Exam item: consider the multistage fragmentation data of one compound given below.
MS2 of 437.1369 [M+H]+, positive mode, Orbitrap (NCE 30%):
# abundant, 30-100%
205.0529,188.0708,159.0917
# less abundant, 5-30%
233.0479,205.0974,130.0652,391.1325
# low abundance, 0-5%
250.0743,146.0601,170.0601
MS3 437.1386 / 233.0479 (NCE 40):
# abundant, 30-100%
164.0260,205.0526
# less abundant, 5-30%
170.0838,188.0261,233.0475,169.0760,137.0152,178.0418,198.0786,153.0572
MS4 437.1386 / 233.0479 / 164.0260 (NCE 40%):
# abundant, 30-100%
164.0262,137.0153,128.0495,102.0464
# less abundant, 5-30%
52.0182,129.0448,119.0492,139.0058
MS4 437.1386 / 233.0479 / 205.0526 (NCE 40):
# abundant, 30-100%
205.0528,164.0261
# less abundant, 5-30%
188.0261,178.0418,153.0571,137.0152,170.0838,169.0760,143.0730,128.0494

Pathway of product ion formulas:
C23H22ClN4O3+, minus C11H12N2O2 gives C12H10ClN2O+, minus CO gives C11H10ClN2+
What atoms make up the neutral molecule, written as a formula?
C23H21ClN4O3
Structure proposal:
Cc1[nH]nc(-c2ccc(Cl)cc2)c1CC(=O)NC(Cc1c[nH]c2ccccc12)C(=O)O
